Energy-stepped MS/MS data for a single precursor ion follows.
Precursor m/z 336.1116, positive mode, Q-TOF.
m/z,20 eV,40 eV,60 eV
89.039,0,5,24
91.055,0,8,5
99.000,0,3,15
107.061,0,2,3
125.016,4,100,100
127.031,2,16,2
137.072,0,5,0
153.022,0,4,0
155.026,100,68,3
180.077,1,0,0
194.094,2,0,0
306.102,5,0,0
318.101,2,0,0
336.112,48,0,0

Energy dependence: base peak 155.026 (C8H8ClO+) at low CE -> 125.016 (C7H6Cl+) at high CE.
ADDUCT	[M+H]+
FORMULA	C16H18ClN3O3
SMILES	COc1ccc(Cl)cc1CNC(=O)Cn1cc2c(n1)CCOC2
